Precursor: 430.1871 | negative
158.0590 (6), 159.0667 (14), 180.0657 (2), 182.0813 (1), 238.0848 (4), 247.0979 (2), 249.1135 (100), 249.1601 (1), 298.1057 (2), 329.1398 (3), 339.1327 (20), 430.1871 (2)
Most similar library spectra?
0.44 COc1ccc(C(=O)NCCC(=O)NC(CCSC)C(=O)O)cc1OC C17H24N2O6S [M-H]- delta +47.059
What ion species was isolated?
[M-H]-
Determine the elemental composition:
C24H25N5O3
Any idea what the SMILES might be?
COCCNC(=O)Cc1c(C)n(Cc2ccccc2)c2nc(-c3ccccc3)nn2c1=O
Compound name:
2-{4-BENZYL-5-METHYL-7-OXO-2-PHENYL-4H,7H-[1,2,4]TRIAZOLO[1,5-A]PYRIMIDIN-6-YL}-N-(2-METHOXYETHYL)ACETAMIDE
Instrument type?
Orbitrap ID-X
Collision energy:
NCE 30%
